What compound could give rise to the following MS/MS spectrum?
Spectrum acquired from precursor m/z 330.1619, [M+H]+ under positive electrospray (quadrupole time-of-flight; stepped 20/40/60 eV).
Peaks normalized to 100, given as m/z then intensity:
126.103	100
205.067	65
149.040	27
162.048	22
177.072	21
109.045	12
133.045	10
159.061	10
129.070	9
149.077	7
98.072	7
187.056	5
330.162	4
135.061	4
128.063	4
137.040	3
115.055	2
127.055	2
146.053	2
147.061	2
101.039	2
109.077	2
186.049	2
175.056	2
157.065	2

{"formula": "C18H20FN3O2", "groups": "amide; benzene ring; pyrazole; aryl fluoride", "smiles": "O1CCC2(CC2C(=O)Nc2n[nH]c(CC)c2C)c2cc(F)ccc21"}
